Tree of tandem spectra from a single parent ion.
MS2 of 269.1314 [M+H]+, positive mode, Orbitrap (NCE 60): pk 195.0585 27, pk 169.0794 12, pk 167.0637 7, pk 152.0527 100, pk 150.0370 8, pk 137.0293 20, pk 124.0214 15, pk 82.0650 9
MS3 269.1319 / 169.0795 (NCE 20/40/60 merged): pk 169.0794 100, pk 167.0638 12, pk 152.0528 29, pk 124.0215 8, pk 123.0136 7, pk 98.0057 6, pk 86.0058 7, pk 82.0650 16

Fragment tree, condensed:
C13H21N2O2S+, minus C5H8O2 gives C8H13N2S+
From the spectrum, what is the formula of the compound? C13H20N2O2S. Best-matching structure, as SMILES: CC(C)(C)OC(=O)N1CCC(c2nccs2)CC1.
